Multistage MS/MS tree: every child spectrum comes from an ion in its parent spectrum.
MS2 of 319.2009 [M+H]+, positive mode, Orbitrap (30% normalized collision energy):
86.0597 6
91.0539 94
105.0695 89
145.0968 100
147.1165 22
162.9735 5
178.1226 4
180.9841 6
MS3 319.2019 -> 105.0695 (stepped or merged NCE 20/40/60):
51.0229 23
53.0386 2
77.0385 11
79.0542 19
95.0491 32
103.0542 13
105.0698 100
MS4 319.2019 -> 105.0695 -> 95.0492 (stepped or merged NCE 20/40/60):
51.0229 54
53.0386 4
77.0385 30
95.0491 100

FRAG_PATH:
C18H27N2O3+ -(C10H18N2O3)-> C8H9+
Write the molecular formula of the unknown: C18H26N2O3. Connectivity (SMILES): CNC(=O)C1CN(C(=O)C(Cc2ccccc2)C(C)C)CCO1.
